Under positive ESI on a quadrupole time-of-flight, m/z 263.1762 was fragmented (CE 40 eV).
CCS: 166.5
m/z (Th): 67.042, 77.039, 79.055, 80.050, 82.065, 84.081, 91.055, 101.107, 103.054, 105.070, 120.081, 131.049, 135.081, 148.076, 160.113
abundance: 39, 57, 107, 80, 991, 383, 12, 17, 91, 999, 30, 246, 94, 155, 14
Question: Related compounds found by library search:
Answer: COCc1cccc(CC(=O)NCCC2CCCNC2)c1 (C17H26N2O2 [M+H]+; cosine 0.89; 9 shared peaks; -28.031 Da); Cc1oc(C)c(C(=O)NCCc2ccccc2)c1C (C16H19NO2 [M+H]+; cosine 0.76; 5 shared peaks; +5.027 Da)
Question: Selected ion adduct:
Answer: [M+H]+
Question: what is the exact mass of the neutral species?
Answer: 262.1681
Question: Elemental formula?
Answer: C15H22N2O2
Question: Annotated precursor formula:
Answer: C15H23N2O2+
Question: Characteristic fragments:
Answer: 84.081 = tetrahydropyridinium (piperidine type); 77.039 = phenyl
Question: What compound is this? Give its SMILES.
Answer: C1(NC(=O)Cc2cccc(COC)c2)CCNCC1
